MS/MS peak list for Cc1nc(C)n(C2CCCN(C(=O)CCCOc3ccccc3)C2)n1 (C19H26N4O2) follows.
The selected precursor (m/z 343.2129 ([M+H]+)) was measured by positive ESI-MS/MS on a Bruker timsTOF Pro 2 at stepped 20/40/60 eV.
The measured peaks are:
       M/Z I(rel) (%) Annotation
    84.081        100    C5H10N+
    98.072          9    C4H8N3+
   152.108          8   C9H14NO+
   163.076          6  C10H11O2+
   181.145          5   C9H17N4+
   246.149         53 C15H20NO2+
   249.172         12 C13H21N4O+
   343.213         96 C19H27N4O2+
CCS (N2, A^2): 173.2
